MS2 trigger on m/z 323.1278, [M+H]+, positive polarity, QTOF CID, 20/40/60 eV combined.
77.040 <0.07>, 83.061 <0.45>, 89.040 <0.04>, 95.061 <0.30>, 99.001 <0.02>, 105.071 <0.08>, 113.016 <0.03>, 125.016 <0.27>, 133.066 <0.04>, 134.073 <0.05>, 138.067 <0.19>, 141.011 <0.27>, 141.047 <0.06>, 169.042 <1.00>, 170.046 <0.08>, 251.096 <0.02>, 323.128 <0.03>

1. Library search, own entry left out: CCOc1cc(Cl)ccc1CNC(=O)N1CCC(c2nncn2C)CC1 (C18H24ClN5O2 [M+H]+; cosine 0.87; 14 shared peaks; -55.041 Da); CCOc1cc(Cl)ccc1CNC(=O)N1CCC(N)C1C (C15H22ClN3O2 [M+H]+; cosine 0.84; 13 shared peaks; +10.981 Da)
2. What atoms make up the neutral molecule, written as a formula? C15H19ClN4O2
3. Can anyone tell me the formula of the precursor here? C15H20ClN4O2+
4. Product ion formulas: 169.042 C9H10ClO+; 141.011 C7H6ClO+; 125.016 C7H6Cl+; 95.061 C5H7N2+; 83.061 C4H7N2+
5. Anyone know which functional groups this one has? urea; benzene ring; pyrazole; aryl chloride
6. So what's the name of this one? 1-[(4-chloro-2-ethoxyphenyl)methyl]-3-[(1-methyl-1H-pyrazol-4-yl)methyl]urea
7. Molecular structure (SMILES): O=C(NCc1cnn(C)c1)NCc1ccc(Cl)cc1OCC
